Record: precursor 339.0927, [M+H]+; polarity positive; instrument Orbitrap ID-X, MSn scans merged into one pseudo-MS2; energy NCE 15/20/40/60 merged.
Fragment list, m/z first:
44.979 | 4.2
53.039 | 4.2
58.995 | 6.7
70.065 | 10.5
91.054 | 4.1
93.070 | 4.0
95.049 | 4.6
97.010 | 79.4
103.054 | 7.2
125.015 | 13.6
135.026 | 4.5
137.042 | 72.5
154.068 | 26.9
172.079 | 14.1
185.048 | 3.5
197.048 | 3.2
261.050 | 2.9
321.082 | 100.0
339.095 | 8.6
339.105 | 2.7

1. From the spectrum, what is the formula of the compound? C16H19ClN2O2S
2. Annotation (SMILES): c1cscc1CC(C)(O)CNC(=O)NCc1ccc(Cl)cc1
